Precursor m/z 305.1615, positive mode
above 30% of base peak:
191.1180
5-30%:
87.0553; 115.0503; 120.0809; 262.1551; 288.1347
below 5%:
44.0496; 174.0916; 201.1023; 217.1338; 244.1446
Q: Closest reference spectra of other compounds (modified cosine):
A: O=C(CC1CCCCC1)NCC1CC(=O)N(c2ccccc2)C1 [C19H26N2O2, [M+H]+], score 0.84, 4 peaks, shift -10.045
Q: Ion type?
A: [M+H]+
Q: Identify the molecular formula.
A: C15H20N4O3
Q: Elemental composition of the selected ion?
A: C15H21N4O3+
Q: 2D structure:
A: NC(=O)NC(C)C(=O)NC1CCN(c2ccc(C)cc2)C1=O
Q: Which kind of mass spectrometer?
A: Orbitrap ID-X
Q: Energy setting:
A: 20% (normalized)
